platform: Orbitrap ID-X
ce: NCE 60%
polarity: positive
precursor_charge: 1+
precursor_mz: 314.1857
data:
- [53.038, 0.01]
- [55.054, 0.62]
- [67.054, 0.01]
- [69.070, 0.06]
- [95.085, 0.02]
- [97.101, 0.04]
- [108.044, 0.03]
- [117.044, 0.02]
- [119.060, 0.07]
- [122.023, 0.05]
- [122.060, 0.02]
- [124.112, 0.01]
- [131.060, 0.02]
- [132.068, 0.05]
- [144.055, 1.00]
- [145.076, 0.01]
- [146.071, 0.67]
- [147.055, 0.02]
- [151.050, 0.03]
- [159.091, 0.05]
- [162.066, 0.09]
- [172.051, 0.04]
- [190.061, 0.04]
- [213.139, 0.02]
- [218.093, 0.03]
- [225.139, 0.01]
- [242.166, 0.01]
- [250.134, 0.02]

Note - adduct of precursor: [M+H]+
Formula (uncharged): C18H23N3O2
Formula, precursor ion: C18H24N3O2+
Q: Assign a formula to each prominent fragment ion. 172.051 C9H6N3O+, 162.066 C8H8N3O+, 159.091 C10H11N2+, 146.071 C8H8N3+, 144.055 C8H6N3+, 97.101 C7H13+, 69.070 C5H9+, 55.054 C4H7+
Degrees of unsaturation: 9
Functional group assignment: ester; benzene ring
In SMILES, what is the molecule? CCOC(=O)c1nc2ccccc2nc1NC1CCC(C)CC1
